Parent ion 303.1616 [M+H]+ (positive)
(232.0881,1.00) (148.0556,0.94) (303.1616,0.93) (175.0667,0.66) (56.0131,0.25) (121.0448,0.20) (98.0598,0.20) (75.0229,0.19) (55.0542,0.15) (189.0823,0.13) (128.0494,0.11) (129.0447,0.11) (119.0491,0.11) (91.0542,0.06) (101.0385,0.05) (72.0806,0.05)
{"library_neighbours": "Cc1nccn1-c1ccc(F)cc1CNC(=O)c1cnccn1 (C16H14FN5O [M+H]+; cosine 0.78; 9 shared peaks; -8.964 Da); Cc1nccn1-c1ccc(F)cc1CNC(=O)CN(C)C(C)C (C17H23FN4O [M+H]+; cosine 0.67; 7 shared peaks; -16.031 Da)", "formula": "C16H19FN4O", "rdbe": "9", "smiles": "Cc1nccn1-c1ccc(F)cc1CNC(=O)N1CCCC1", "instrument": "Orbitrap ID-X, MSn scans merged into one pseudo-MS2", "collision_energy": "merged NCE 20/30/40/45/60"}
